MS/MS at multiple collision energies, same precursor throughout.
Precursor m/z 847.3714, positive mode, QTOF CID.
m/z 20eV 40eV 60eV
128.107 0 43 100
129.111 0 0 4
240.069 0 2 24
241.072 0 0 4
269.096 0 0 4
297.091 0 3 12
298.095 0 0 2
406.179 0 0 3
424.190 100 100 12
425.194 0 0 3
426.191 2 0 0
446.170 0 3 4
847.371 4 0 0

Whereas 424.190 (C20H30N3O5S+) is the most intense fragment under gentle conditions, 128.107 (C7H14NO+) prevails under harsh ones.
{"adduct": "[2M+H]+", "fragments": "424.190 C20H30N3O5S+, 297.091 C13H17N2O4S+, 240.069 C11H14NO3S+, 128.107 C7H14NO+", "formula": "C20H29N3O5S", "smiles": "CCN(CC)S(=O)(=O)c1cccc(C(=O)NCC(=O)N2C3CCC2CC(O)C3)c1"}
